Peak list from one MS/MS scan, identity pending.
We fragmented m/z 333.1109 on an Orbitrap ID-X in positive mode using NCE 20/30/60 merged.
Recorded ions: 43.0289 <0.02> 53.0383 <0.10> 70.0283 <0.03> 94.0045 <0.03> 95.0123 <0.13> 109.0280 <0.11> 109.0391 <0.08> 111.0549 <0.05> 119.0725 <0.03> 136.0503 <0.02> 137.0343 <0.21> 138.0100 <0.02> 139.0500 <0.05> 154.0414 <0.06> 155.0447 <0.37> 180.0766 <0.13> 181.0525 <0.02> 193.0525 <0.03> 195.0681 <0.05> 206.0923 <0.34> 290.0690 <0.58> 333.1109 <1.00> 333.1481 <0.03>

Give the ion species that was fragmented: [M+H]+
Deduce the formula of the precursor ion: C16H18ClN4O2+
How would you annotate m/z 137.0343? C6H5N2O2+
MolecularFormula: C16H17ClN4O2
Can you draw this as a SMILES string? Cn1nc(C(=O)N2CCN(c3ccccc3Cl)CC2)ccc1=O
